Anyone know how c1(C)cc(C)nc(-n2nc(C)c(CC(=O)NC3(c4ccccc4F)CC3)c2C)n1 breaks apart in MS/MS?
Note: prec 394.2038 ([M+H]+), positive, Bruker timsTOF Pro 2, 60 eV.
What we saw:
(215.130;46)
(201.114;11)
(199.101;7)
(198.104;16)
(188.119;20)
(175.111;29)
(174.103;100)
(173.098;6)
(172.090;8)
(160.088;10)
(135.062;7)
(133.077;11)
(133.046;7)
(115.055;14)
(107.062;16)
